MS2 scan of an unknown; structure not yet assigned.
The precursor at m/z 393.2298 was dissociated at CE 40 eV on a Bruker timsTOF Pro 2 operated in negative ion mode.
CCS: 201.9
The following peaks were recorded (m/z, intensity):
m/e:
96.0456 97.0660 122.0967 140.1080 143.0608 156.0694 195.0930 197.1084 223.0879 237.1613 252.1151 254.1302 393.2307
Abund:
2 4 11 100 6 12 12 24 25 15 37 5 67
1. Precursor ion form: [M-H]-
2. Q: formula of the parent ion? C23H29N4O2-
3. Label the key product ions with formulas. 252.1151 C15H14N3O-; 237.1613 C13H21N2O2-; 223.0879 C14H11N2O-; 197.1084 C13H13N2-; 195.0930 C13H11N2-; 156.0694 C10H8N2-; 140.1080 C8H14NO-; 122.0967 C8H12N-
4. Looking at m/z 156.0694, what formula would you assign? C10H8N2-
5. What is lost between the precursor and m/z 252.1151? C8H15NO
6. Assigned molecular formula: C23H30N4O2
7. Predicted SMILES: CN(C)C(=O)C1(CNC(=O)C2CCn3c(cnc3-c3ccccc3)C2)CCCC1
